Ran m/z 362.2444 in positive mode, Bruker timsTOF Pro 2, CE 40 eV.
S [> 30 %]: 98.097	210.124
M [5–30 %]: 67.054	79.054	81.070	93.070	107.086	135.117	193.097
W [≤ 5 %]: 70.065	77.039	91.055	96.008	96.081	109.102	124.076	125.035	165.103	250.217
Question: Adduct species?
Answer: [M+H]+
Question: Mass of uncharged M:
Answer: 361.2365
Question: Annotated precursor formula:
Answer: C20H32N3O3+
Question: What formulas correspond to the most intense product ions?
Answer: 210.124 C10H16N3O2+; 135.117 C10H15+; 98.097 C6H12N+
Question: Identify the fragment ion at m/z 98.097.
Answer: C6H12N+
Question: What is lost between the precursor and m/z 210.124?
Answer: C10H16O
Question: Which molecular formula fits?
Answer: C20H31N3O3
Question: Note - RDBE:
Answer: 7
Question: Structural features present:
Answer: amide; piperidine
Question: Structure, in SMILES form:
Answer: CC1C(NC(=O)c2ccon2)CCCN1C(=O)CCCC1CCCCC1
